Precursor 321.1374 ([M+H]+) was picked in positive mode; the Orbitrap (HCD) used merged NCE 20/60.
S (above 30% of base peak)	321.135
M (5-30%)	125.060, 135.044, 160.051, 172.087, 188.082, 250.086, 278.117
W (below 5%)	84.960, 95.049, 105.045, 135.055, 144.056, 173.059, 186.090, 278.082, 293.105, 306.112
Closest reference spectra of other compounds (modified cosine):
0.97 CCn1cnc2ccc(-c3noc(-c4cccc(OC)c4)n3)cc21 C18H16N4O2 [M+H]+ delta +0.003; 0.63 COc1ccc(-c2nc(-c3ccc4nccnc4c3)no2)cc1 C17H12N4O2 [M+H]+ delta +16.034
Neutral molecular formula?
C15H20N4O2S
Proposed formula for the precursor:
C15H21N4O2S+
